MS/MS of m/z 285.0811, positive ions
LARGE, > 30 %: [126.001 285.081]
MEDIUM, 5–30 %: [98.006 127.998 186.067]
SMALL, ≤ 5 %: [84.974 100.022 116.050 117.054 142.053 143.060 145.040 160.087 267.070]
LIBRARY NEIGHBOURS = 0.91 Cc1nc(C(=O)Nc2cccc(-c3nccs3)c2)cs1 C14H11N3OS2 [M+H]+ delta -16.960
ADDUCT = [M+H]+
NEUTRAL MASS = 284.0732
FORMULA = C14H12N4OS
FRAGMENTS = 186.067 C10H8N3O+; 143.060 C9H7N2+; 126.001 C5H4NOS+; 98.006 C4H4NS+
NAME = N-[3-(1H-imidazol-2-yl)phenyl]-2-methyl-1,3-thiazole-4-carboxamide
SMILES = Cc1nc(C(=O)Nc2cccc(-c3ncc[nH]3)c2)cs1
INSTRUMENT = Bruker timsTOF Pro 2
COLLISION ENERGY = 20/40/60 eV combined
CCS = 171.6
